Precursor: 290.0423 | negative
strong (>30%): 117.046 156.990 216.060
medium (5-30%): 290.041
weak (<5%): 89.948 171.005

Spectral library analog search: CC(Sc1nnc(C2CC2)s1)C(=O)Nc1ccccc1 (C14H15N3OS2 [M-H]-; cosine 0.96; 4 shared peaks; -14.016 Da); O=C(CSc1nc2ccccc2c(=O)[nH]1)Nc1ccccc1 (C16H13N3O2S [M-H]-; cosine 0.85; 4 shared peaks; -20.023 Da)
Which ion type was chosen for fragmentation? [M-H]-
Exact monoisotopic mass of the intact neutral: 291.0500
Which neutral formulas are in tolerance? C13H13N3OS2 (-1.5 ppm), C15H8F3NO2 (-3.9 ppm), C12H12ClF2NO3 (+7.6 ppm); 51 CHNOPSFCl formulas within 10 ppm
Elemental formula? C13H13N3OS2
Predicted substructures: amide, thioether, benzene ring
Annotated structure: O=C(CSc1nnc(C2CC2)s1)Nc1ccccc1
State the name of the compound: 2-[(5-cyclopropyl-1,3,4-thiadiazol-2-yl)sulfanyl]-N-phenylacetamide
MS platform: Bruker timsTOF Pro 2
Which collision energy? 20/40/60 eV combined
CCS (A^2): 168.9
